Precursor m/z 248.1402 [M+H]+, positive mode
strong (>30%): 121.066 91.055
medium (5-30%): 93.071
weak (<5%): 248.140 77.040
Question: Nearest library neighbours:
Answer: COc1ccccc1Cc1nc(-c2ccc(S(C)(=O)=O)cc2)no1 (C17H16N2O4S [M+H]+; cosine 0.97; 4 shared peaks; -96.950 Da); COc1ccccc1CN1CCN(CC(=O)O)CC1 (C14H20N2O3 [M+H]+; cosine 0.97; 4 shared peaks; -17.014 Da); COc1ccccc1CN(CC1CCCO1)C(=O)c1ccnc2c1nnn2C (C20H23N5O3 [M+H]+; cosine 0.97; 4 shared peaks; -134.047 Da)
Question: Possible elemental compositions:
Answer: C13H17N3O2 (+3.4 ppm), C12H22ClNO2 (-4.0 ppm), C8H17F4N3O (+8.7 ppm); 6 CHNOPSFCl formulas within 10 ppm
Question: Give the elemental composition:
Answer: C13H17N3O2
Question: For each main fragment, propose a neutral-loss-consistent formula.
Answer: 121.066 C8H9O+, 93.071 C7H9+, 91.055 C7H7+
Question: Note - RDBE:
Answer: 7
Question: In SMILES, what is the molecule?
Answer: CCCc1nnc(NCc2ccccc2OC)o1
Question: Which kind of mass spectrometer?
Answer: Bruker timsTOF Pro 2
Question: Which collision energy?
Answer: 20/40/60 eV combined
Question: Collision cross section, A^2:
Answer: 156.7
